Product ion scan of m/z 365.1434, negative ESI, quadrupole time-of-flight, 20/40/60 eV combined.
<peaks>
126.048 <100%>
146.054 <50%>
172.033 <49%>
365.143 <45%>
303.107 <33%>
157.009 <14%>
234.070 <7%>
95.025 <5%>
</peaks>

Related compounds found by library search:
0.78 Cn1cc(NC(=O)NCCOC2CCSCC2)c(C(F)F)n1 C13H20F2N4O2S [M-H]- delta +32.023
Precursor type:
[M-H]-
Formula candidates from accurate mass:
C17H20F2N4O3 (+0.9 ppm), C21H23N2O2P (+2.6 ppm), C12H23FN6O4S (+5.8 ppm), C10H25F2N4O6P (+7.4 ppm); 82 CHNOPSFCl formulas within 10 ppm
Molecular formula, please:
C17H20F2N4O3
Tentative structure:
c1cccc(C2(CNC(=O)Nc3cn(C)nc3C(F)F)COCCO2)c1
Known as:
3-[3-(difluoromethyl)-1-methyl-1H-pyrazol-4-yl]-1-[(2-phenyl-1,4-dioxan-2-yl)methyl]urea
